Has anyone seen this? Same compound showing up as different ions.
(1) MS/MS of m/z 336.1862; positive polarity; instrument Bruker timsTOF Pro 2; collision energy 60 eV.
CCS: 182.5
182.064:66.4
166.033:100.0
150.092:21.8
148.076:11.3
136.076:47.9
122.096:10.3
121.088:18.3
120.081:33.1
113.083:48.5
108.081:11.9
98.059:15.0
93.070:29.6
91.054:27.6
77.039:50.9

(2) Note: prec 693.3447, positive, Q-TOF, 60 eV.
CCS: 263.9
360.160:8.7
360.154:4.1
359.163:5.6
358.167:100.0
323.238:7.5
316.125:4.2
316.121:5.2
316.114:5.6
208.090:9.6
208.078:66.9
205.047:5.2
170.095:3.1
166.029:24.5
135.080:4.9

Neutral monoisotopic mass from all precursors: 335.1789 from 336.1862 as [M+H]+; 335.1777 from 693.3447 as [2M+Na]+.
FORMULA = C16H25N5OS
FRAGMENTS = from the [2M+Na]+ precursor, 358.167 C16H25N5NaOS+; 316.121 C13H19N5NaOS+; 135.080 C9H11O+
SMILES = COc1c(C)cnc(CSc2nnc(N(C)C)n2C(C)C)c1C
